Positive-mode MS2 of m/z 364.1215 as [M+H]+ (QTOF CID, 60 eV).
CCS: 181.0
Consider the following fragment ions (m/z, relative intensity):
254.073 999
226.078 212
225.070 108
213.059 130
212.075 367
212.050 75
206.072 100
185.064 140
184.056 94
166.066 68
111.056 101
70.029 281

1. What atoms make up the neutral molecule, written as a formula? C19H14FN5O2
2. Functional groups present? amide, methoxy, benzene ring, imidazole, pyrimidine, aryl fluoride
3. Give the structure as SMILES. COc1cc(C(=O)Nc2nc3ccccc3n2-c2ccccc2F)ncn1
